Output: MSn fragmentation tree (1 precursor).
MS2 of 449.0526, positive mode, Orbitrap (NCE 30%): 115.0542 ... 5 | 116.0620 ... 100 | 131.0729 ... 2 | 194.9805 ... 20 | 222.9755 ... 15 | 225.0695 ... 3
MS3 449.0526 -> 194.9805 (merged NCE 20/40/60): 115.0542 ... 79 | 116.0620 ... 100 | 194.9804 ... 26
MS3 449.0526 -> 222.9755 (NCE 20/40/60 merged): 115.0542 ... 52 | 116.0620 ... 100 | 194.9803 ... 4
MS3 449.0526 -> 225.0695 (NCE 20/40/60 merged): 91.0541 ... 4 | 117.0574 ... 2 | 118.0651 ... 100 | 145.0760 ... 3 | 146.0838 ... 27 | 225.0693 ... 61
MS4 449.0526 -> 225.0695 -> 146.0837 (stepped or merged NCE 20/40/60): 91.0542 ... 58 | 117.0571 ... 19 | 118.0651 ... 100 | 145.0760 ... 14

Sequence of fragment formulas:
C20H22BrN2O3S+ -(C11H14N2O3S)-> C9H8Br+
C20H22BrN2O3S+ -(C10H14N2O2S)-> C10H8BrO+
C20H22BrN2O3S+ -(C10H9BrO)-> C10H13N2O2S+ -(CH3O2S)-> C9H10N2+
{"adduct": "[M+H]+", "formula": "C20H21BrN2O3S", "smiles": "S(C)(=O)(=O)N1CCN(C(=O)C2(c3cccc(Br)c3)CC2)Cc2ccccc21"}
